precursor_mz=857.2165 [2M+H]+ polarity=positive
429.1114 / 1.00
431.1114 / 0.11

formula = C21H20N2O6S
fragments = 429.1114 C21H21N2O6S+
instrument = Bruker timsTOF Pro 2
collision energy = 20 eV
ccs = 271.5
